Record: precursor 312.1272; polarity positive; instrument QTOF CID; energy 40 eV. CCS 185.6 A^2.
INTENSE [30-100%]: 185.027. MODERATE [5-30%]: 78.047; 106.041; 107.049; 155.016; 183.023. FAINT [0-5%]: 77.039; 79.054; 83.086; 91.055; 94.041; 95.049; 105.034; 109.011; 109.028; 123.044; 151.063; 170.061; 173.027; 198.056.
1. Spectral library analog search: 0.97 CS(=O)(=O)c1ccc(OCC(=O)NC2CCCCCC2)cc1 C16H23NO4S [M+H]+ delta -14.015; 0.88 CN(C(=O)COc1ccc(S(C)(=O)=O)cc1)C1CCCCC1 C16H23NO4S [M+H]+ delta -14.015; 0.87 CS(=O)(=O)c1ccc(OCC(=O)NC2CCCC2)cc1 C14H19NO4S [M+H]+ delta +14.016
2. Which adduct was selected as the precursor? [M+H]+
3. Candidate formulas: C13H15F2N5O2 (+1.7 ppm), C15H21NO4S (+2.6 ppm), C12H17N5O5 (-9.8 ppm); 35 CHNOPSFCl formulas within 10 ppm
4. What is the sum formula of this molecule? C15H21NO4S
5. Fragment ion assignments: 185.027 C8H9O3S+, 155.016 C7H7O2S+, 107.049 C7H7O+, 106.041 C7H6O+, 78.047 C6H6+
6. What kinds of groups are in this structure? amide, sulfone, benzene ring
7. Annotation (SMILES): CS(=O)(=O)c1ccc(OCC(=O)NC2CCCCC2)cc1
